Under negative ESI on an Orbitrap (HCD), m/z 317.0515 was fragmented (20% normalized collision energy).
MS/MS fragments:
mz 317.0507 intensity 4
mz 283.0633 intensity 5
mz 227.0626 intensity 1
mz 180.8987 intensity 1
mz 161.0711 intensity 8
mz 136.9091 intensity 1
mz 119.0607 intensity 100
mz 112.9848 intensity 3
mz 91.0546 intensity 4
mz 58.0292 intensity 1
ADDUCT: [M-H]-
FORMULA: C16H15ClN2OS
GROUPS: amide, thioether, benzene ring, aryl chloride
SMILES: O=C(CSCc1ccc(Cl)cc1)NN=Cc1ccccc1
